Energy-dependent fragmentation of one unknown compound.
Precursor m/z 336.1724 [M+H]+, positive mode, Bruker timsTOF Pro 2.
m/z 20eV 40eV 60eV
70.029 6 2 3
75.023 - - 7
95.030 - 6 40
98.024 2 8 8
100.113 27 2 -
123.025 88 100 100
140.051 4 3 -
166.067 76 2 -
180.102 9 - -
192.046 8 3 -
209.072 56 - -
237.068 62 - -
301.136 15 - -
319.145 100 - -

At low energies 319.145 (C17H20FN2O3+) dominates the spectrum; 123.025 (C7H4FO+) does so at high energies.
Identify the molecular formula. C17H22FN3O3. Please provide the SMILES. NC(=O)CC(NC(=O)c1ccccc1F)C(=O)NC1CCCCC1.
